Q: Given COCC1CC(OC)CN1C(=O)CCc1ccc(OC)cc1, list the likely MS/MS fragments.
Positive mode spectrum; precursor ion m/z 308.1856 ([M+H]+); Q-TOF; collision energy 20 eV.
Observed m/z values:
m=146.1183 i=1000 C7H16NO2+ / m=308.1861 i=431 C17H26NO4+ / m=276.1602 i=335 C16H22NO3+ / m=114.0924 i=86 C6H12NO+ / m=121.0655 i=81 C8H9O+
